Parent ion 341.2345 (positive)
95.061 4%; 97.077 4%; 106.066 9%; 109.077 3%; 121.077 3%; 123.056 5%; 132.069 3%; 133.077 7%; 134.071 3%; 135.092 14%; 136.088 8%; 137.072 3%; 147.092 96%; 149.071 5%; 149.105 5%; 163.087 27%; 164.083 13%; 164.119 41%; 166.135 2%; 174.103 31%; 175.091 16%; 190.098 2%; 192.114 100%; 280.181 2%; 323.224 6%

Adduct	[M+H]+
Formula	C20H28N4O
Rdbe	9
Groups	amide; secondary amine; benzene ring; piperidine; pyrazole
Smiles	CCc1ccc(NC(=O)c2cn(C)nc2C2CCCNC2)cc1CC
Instrument	Bruker timsTOF Pro 2
Collision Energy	40 eV
Ccs	194.4
